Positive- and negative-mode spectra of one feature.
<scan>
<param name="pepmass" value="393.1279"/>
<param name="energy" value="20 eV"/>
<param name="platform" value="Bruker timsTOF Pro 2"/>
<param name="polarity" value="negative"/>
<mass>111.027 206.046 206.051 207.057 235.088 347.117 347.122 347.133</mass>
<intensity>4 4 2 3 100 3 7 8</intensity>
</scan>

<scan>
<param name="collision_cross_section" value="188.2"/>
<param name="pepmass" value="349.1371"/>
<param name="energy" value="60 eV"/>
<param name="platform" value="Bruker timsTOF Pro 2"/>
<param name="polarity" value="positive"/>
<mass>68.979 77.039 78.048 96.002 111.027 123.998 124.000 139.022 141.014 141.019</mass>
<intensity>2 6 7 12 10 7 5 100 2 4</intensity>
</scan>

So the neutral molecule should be 348.1297 from 393.1279 as [M+HCOO]-; 348.1298 from 349.1371 as [M+H]+.
FORMULA: C18H21FN2O2S
FRAGMENTS: from the [M+H]+ precursor, 123.998 C6H4OS+; 96.002 C5H4S+
SMILES: CCc1ccc(C(=O)N(CC)CC(=O)NCc2ccc(F)cc2)s1
